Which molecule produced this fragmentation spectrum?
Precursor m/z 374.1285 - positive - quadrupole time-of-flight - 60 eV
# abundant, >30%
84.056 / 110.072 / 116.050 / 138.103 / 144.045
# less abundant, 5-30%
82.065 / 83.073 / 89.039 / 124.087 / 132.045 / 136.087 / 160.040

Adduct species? [M+H]+
Neutral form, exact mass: 373.1209
Q: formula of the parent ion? C17H20N5O3S+
What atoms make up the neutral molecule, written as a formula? C17H19N5O3S
Known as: 6-{[3-(4-methyl-4H-1,2,4-triazol-3-yl)piperidin-1-yl]sulfonyl}-1,2-dihydroquinolin-2-one
Structure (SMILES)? Cn1cnnc1C1CCCN(S(=O)(=O)c2ccc3[nH]c(=O)ccc3c2)C1
